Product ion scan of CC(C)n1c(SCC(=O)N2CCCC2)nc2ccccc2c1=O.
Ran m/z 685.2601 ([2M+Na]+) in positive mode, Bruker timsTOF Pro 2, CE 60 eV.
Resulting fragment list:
# abundant
166.029,354.125
# less abundant
168.023
# low abundance
211.085,241.002
Ion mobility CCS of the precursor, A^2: 250.9
